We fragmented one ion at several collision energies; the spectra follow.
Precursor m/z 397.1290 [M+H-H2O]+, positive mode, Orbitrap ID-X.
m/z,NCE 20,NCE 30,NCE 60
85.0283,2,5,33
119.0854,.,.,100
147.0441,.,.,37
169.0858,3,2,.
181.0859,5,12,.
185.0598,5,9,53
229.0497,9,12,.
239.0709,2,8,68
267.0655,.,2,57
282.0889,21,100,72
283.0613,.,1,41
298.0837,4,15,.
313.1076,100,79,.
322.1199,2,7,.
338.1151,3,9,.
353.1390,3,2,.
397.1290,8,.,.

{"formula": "C22H22O8", "np_class": "Shikimates and Phenylpropanoids > Lignans > Arylnaphthalene and aryltetralin lignans", "smiles": "COc1cc(C2c3cc4c(cc3C(O)C3COC(=O)C23)OCO4)cc(OC)c1OC", "reported_from": "Sinopodophyllum hexandrum, Podophyllum peltatum, Dysosma pleiantha, among others"}
